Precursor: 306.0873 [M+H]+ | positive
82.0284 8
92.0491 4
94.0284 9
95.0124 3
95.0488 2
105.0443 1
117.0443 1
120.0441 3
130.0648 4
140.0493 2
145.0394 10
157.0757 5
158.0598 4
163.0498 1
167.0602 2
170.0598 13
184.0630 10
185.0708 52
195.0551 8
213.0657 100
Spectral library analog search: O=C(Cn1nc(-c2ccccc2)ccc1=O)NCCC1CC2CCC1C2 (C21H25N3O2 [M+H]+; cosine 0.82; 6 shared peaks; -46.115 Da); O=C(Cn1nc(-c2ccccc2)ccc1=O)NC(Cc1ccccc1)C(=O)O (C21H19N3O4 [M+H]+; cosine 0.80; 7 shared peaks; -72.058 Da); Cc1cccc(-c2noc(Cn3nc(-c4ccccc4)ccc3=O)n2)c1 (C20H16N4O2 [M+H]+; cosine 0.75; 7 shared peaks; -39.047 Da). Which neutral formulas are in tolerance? C17H11N3O3 (-0.1 ppm), C9H12F5N3O3 (+0.5 ppm), C8H21FN3O2PS2 (+1.1 ppm), C13H15F3NO2P (+2.5 ppm), C11H12N7O2P (+3.3 ppm); 27 CHNOPSFCl formulas within 5 ppm. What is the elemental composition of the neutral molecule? C17H11N3O3. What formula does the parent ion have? C17H12N3O3+. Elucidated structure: O=c1c2ccccc2nc(-c2ccco2)n1N=Cc1ccco1. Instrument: Orbitrap ID-X. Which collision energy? 60% (normalized).
